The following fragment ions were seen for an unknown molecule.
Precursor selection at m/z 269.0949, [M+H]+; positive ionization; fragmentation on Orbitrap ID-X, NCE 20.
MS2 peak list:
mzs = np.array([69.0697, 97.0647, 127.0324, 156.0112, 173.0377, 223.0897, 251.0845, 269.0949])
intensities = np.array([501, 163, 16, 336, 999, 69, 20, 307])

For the [M+H]+ case the neutral comes to 269.0949 - 1.0073 = 268.0876 Da.
Q: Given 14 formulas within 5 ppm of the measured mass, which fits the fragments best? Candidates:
C11H18ClFO4 -0.5 ppm, 83%
C12H16N2O3S -2.0 ppm, 100%
C10H10F2N6O -3.0 ppm, 96%
C12H13F5O -3.9 ppm, 33%
m/z 223.0897 -> C11H15N2OS+ (from C12H16N2O3S); no match within C10H10F2N6O.
Given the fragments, C12H16N2O3S is the most plausible formula (-2.0 ppm; RDBE 6).
Product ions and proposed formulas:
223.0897 C11H15N2OS+, loss of formic acid (or H2O + CO) (CH2O2)
173.0377 C6H9N2O2S+, loss of C6H8O
156.0112 C6H6NO2S+, loss of C6H11NO
97.0647 C6H9O+, loss of C6H8N2O2S
69.0697 C5H9+, loss of C7H8N2O3S
Fragments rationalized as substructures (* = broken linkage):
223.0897 *Cc1csc(CNC(=O)C2CCCC2)n1
173.0377 *NCc1nc(CC(=O)O)cs1
156.0112 *Cc1nc(CC(=O)O)cs1
97.0647 *C(=O)C1CCCC1
Compound: c1(CNC(=O)C2CCCC2)nc(CC(=O)O)cs1; Formula: C12H16N2O3S
